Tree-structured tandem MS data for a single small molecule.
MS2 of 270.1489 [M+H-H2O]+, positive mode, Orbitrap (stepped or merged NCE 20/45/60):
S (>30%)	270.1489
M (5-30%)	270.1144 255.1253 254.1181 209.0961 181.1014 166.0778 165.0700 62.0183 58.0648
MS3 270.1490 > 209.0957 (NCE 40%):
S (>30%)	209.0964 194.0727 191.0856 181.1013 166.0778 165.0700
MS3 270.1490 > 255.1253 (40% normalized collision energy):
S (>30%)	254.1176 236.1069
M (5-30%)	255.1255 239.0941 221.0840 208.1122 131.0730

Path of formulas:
C17H20NO2+ -(C2H7NO)-> C15H13O+
C17H20NO2+ -(CH3)-> C16H17NO2+
1. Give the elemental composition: C17H21NO3
2. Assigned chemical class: Alkaloids and derivatives > Amaryllidaceae alkaloids > Galanthamine-type amaryllidaceae alkaloids
3. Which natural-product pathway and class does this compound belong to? Alkaloids > Tyrosine alkaloids > Amarylidaceae alkaloids
4. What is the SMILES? C1CN(C)Cc2ccc(OC)c3c2C12C=CC(O)CC2O3
5. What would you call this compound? galanthamine
